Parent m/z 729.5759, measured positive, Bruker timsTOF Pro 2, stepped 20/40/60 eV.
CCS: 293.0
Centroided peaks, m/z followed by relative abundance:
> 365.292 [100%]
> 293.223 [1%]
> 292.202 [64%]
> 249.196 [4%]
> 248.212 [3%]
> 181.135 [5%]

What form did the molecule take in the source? [2M+H]+. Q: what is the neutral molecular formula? C20H36N4O2. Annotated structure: CCN(CC)C(=O)N1CCC(C(=O)N2CCC3(CCNCC3)CC2)CC1.
